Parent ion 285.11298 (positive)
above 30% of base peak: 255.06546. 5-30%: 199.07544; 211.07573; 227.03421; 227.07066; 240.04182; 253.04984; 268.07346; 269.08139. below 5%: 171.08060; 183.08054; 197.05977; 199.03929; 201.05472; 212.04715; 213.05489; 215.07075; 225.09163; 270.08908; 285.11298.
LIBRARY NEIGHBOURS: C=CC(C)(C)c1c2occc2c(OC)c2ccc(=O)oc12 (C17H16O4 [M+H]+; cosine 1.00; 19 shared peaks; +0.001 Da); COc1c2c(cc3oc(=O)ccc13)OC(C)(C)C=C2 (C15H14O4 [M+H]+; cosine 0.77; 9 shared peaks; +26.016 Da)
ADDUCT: [M+H]+
FORMULA: C17H16O4
PRECURSOR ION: C17H17O4+
SMILES: C=CC(C)(C)c1c2ccoc2c(OC)c2oc(=O)ccc12
NAME: Benahorin
REPORTED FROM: Ruta pinnata
INSTRUMENT: Orbitrap ID-X
COLLISION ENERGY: NCE 45
